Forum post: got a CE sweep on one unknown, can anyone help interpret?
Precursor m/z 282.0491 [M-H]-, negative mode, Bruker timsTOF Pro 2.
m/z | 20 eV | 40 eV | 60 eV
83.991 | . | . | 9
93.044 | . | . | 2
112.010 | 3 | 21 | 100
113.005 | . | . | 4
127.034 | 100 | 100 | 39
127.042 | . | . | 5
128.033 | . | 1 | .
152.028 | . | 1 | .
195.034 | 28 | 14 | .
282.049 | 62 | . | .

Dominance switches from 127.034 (C5H7N2S-) to 112.010 (C4H4N2S-) across the collision energy range.
Which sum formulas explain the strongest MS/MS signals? 127.034 C5H7N2S-, 112.010 C4H4N2S-. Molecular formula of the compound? C10H13N5OS2. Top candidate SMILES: CCc1nnc(NC(=O)N(C)Cc2cscn2)s1.
